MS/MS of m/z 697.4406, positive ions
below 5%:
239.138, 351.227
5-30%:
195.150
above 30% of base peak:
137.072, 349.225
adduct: [2M+H]+
formula: C18H28N4O3
smiles: CCn1ncc(C(=O)N2CCC(CC3OCCC3C(N)=O)CC2)c1C
instrument: Bruker timsTOF Pro 2
collision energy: 40 eV
ccs: 266.3
